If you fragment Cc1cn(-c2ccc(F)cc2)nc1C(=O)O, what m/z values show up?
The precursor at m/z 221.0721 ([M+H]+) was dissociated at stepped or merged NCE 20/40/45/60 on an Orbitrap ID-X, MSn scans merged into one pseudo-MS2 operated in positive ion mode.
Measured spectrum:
54.034 10
75.023 28
99.023 16
100.018 11
107.029 17
108.037 13
113.040 15
122.040 22
123.035 16
126.034 10
135.048 35
146.040 51
148.056 48
154.040 11
203.061 80
221.072 100
